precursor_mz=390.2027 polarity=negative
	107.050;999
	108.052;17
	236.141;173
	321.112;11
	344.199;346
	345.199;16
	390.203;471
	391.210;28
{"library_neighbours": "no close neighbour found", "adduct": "[M+HCOO]-", "neutral_mass": "345.2052", "candidate_formulas": "C19H27N3O3 (-2.2 ppm), C11H29ClFN7O2 (-3.0 ppm), C16H28FN3O4 (-5.5 ppm), C15H23N9O (+5.6 ppm), C11H28FN5O6 (+6.2 ppm); 27 CHNOPSFCl formulas within 10 ppm", "formula": "C19H27N3O3", "fragments": "344.199 C19H26N3O3-; 236.141 C12H18N3O2-; 107.050 C7H7O-", "groups": "urea, benzene ring", "smiles": "Cc1ccc(OCC(C)NC(=O)NC(C)Cc2c(C)noc2C)cc1", "instrument": "Bruker timsTOF Pro 2", "collision_energy": "20 eV", "ccs": "200.2"}
